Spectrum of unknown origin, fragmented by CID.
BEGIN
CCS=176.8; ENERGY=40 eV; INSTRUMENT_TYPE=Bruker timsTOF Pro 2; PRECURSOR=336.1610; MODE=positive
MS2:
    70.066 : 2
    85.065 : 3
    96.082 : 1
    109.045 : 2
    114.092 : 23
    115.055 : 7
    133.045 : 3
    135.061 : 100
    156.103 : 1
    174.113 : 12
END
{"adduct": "[M+H]+", "formula": "C18H22FNO4", "groups": "carboxylic acid, amide, benzene ring, aryl fluoride", "smiles": "O=C(O)CCN(CC1CCCO1)C(=O)C1CCc2cc(F)ccc21", "name": "3-[1-(5-fluoro-2,3-dihydro-1H-inden-1-yl)-N-[(oxolan-2-yl)methyl]formamido]propanoic acid"}
